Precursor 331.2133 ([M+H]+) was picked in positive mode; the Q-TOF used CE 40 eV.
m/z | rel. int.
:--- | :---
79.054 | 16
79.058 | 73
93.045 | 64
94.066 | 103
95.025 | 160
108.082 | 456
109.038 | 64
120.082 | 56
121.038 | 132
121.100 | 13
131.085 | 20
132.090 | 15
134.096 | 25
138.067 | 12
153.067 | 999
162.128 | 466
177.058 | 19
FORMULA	C18H26N4O2
SMILES	COCCn1ccc(C(=O)N2CCCCCC2c2cccn2C)n1
